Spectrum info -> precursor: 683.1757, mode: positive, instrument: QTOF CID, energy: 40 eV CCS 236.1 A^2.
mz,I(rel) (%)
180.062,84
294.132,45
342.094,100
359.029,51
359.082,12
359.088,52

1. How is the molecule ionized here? [2M+H]+
2. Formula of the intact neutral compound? C14H16FN3O4S
3. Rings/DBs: 8
